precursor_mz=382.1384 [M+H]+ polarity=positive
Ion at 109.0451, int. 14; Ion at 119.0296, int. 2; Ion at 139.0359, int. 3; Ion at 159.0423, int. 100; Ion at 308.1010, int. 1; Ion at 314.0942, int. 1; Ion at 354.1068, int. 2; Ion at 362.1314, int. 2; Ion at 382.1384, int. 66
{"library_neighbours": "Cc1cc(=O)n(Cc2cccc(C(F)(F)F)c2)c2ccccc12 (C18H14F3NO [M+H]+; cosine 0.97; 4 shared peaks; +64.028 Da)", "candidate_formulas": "C10H17F2N9O5 (-2.5 ppm), C18H18F3N3O3 (+2.9 ppm), C15H22ClF6NO (+4.5 ppm), C16H23N5O2S2 (+4.7 ppm); 115 CHNOPSFCl formulas within 10 ppm", "formula": "C18H18F3N3O3", "fragments": "159.0423 C8H6F3+, 109.0451 C7H6F+", "smiles": "CCOC(=O)N1CCc2nn(Cc3cccc(C(F)(F)F)c3)c(=O)cc2C1", "instrument": "Bruker timsTOF Pro 2", "collision_energy": "stepped 20/40/60 eV", "ccs": "245.3"}
